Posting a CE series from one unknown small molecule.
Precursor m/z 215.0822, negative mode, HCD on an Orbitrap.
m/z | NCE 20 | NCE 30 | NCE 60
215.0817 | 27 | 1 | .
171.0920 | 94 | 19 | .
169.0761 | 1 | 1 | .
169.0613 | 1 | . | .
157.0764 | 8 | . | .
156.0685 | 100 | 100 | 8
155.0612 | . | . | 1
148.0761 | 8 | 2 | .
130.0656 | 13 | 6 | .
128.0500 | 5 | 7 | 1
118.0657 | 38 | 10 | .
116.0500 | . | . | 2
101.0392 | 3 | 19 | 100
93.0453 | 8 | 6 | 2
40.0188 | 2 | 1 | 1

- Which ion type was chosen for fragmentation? [M-H]-
- What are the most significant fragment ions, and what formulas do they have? 171.0920 C11H11N2-, 156.0685 C10H8N2-
- What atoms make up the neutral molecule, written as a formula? C12H12N2O2
- Annotated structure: Cc1nn(CC(=O)O)cc1-c1ccccc1
